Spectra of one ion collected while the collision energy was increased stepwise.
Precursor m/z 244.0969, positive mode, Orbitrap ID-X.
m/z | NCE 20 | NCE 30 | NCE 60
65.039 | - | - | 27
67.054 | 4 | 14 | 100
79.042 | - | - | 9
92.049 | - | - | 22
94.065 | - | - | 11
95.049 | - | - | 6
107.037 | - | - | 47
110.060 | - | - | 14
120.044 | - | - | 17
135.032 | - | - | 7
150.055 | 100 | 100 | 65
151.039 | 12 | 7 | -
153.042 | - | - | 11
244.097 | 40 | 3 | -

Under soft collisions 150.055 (C8H8NO2+) leads; under hard collisions 67.054 (C5H7+) leads.
Q: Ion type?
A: [M+H-H2O]+
Q: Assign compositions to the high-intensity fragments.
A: 153.042 C7H7NO3+, 151.039 C8H7O3+, 150.055 C8H8NO2+, 120.044 C7H6NO+, 110.060 C6H8NO+, 107.037 C6H5NO+, 94.065 C6H8N+, 92.049 C6H6N+
Q: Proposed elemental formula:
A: C14H15NO4
Q: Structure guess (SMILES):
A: COc1cc(NC(=O)C2CC=CC2)ccc1C(=O)O
Q: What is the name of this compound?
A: 4-(cyclopent-3-ene-1-amido)-2-methoxybenzoic acid
